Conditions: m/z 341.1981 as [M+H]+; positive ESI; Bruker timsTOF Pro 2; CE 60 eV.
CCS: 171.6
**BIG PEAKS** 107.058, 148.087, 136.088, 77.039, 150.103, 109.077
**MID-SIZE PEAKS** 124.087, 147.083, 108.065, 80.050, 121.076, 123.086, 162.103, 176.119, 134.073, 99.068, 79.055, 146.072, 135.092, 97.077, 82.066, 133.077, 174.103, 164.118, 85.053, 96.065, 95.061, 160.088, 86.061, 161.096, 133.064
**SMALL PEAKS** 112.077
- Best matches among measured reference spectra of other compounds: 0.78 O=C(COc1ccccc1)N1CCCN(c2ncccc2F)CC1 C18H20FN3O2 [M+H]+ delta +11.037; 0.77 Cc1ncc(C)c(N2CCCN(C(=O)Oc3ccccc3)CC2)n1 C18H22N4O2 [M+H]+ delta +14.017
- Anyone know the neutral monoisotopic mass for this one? 340.1899
- Top-ranked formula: C19H24N4O2
- Fragmentation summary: 148.087 C8H10N3+; 136.088 C7H10N3+; 77.039 C6H5+
- Any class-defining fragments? 77.039 = phenyl
- Moieties: amide; benzene ring
- Structure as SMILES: Cc1cnc(C)c(N2CCCN(C(=O)COc3ccccc3)CC2)n1
- Name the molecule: 1-[4-(3,6-dimethylpyrazin-2-yl)-1,4-diazepan-1-yl]-2-phenoxyethan-1-one
